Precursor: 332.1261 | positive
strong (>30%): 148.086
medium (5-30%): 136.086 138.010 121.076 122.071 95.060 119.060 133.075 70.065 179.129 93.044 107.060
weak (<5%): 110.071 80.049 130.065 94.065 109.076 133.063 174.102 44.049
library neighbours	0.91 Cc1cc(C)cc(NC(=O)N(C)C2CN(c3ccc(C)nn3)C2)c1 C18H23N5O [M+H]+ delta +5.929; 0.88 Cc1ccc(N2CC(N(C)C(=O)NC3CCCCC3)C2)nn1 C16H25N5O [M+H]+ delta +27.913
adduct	[M+H]+
neutral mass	331.1200
candidate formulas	C11H18ClF4N5 (+0.4 ppm), C10H19F2N3O7 (-0.9 ppm), C19H16F3NO (+1.3 ppm), C16H18ClN5O (-3.5 ppm); 30 CHNOPSFCl formulas within 5 ppm
formula	C16H18ClN5O
smiles	Cc1ccc(N2CC(N(C)C(=O)Nc3ccccc3Cl)C2)nn1
instrument	Orbitrap ID-X
collision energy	NCE 60%
